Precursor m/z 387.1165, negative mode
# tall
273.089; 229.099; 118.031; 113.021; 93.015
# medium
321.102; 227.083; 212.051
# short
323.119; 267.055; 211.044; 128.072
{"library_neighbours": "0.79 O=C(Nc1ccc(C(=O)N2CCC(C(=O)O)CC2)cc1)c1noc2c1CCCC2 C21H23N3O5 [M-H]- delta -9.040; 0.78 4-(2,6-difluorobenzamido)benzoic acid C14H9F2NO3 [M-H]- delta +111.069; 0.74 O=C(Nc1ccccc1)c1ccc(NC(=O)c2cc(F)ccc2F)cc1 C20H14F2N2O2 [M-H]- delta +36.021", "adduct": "[M-H]-", "candidate_formulas": "C20H18F2N2O4 (+0.8 ppm), C16H20N8S2 (-3.8 ppm), C13H15F3N8O3 (+4.8 ppm), C15H24F3O6P (-6.4 ppm), C16H28ClF2O2PS (+8.6 ppm); 147 CHNOPSFCl formulas within 10 ppm", "formula": "C20H18F2N2O4", "precursor_ion": "C20H17F2N2O4-", "fragments": "323.119 C19H16FN2O2-, 321.102 C19H14FN2O2-, 273.089 C14H13N2O4-, 229.099 C13H13N2O2-, 212.051 C13H7FNO-, 128.072 C6H10NO2-, 113.021 C6H3F2-", "smiles": "O=C(Nc1ccc(C(=O)N2CCC(C(=O)O)CC2)cc1)c1cc(F)ccc1F", "instrument": "Bruker timsTOF Pro 2", "collision_energy": "40 eV", "ccs": "200.5"}
